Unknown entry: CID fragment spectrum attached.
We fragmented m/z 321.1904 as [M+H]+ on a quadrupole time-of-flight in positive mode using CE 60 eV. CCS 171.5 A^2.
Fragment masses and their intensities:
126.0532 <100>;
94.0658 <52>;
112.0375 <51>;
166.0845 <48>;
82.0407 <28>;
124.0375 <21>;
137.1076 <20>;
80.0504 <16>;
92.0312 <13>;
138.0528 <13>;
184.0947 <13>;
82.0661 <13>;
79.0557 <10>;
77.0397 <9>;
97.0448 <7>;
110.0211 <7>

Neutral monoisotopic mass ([M+H]+): 321.1904 - 1.0073 = 320.1831 Da
Mass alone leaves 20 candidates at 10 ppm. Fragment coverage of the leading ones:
C14H23F3N4O +2.3 ppm, 100%
C12H20N10O +3.0 ppm, 95%
C11H24N6O5 +7.2 ppm, 93%
C13H25FN4O4 -8.9 ppm, 92%
m/z 92.0312 fits C3H4F2N+ from C14H23F3N4O but has no sub-formula in C12H20N10O.
best_formula=C14H23F3N4O ppm_error=+2.3 rdbe=4
Fragment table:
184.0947 C7H13F3NO+, loss of C7H11N3
166.0845 C7H11F3N+, loss of C7H13N3O
138.0528 C5H7F3N+, loss of C9H17N3O
126.0532 C4H7F3N+, loss of C10H17N3O
124.0375 C4H5F3N+, loss of C10H19N3O
112.0375 C3H5F3N+, loss of C11H19N3O
92.0312 C3H4F2N+, loss of C11H20FN3O
The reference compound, CC(C)(C)n1cc(CN2CCCC(CO)C2C(F)(F)F)nn1, has the formula C14H23F3N4O.
